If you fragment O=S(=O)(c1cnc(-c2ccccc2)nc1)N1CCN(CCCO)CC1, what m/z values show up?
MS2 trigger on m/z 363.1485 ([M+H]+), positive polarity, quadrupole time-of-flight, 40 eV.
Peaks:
{85.0770, 8}
{97.0770, 19}
{99.0928, 100}
{102.0920, 34}
{104.0499, 9}
{113.0721, 6}
{123.0921, 13}
{141.1030, 33}
{143.1183, 7}
{159.0917, 12}
{223.0541, 59}
{317.1067, 17}
